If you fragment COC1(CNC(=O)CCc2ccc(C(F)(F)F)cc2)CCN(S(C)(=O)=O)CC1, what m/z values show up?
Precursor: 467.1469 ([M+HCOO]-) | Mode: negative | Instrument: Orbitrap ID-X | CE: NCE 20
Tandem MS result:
{44.9976, 53%}
{389.1143, 7%} C17H20F3N2O3S-
{421.1406, 100%} C18H24F3N2O4S-
